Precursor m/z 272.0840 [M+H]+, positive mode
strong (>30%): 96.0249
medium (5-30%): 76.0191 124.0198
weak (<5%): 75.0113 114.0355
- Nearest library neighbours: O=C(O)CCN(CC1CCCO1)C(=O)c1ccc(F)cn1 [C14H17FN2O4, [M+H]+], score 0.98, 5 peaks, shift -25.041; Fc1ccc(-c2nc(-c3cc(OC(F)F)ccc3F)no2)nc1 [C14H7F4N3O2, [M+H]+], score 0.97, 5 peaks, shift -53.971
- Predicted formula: C14H10FN3O2
- Assign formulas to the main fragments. 96.0249 C5H3FN+
- Structure, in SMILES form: COc1ccc(-c2noc(-c3ccc(F)cn3)n2)cc1
- Instrument: Bruker timsTOF Pro 2
- Energy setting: 40 eV
- CCS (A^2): 159.1
